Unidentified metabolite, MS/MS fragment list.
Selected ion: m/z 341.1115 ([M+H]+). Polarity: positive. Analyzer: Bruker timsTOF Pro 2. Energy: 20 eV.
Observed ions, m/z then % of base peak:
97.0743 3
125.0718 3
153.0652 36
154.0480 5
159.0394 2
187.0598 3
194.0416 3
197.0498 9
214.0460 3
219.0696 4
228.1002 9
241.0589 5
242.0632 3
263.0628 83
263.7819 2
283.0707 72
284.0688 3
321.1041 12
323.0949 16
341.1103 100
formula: C16H15F3N2O3
smiles: CC1COC(c2cccc(C(F)(F)F)c2)CN1C(=O)c1ccon1
